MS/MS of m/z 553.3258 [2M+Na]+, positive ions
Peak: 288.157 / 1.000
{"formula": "C15H23NO3", "fragments": "288.157 C15H23NNaO3+", "instrument": "Bruker timsTOF Pro 2", "collision_energy": "20/40/60 eV combined", "ccs": "234.1"}
